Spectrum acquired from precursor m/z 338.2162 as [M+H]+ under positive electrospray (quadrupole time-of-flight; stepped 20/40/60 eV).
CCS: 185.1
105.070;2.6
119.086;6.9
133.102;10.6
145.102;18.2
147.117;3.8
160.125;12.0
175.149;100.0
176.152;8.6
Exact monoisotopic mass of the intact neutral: 337.2076
Provide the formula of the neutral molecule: C19H31NO2S
What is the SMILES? Cc1cc(C(C)(C)C)cc(C)c1CN1CCS(=O)(=O)CCC1C
